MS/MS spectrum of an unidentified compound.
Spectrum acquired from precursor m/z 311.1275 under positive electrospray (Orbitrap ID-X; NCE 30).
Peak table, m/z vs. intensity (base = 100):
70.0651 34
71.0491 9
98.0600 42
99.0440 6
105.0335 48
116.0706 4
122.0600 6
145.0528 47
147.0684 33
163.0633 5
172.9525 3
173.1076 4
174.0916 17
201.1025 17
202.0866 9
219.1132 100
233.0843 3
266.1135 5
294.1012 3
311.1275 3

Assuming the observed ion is [M+H]+, M is 311.1275 - 1.0073 = 310.1202 Da.
Exam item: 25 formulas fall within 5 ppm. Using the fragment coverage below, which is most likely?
C14H19ClN4O2 +1.8 ppm, 98%
C13H19N4O3P +2.4 ppm, 98%
C12H18N6O2S -3.1 ppm, 97%
C12H15FN6O3 +4.1 ppm, 97%
The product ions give C14H19ClN4O2 and C13H19N4O3P the same support; formula: C14H19ClN4O2 (+1.8 ppm, RDBE 7).
Diagnostic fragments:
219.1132 C12H15N2O2+, loss of C2H5ClN2
201.1025 C12H13N2O+, loss of C2H7ClN2O
147.0684 C6H12ClN2+, loss of C8H8N2O2
145.0528 C6H10ClN2+, loss of C8H10N2O2
105.0335 C7H5O+, loss of C7H15ClN4O; benzoyl
98.0600 C5H8NO+, loss of C9H12ClN3O
70.0651 C4H8N+, loss of C10H12ClN3O2
Candidate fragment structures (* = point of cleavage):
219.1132 *CCCC(NC(=O)c1ccccc1)C(N)=O
147.0684 *C(*)CCCN=C(N)CCl
145.0528 *C(*)CCCN=C(N)CCl
105.0335 *C(=O)c1ccccc1
Assigned: Cl-amidine / C14H19ClN4O2 / NC(=O)C(CCCN=C(N)CCl)NC(=O)c1ccccc1
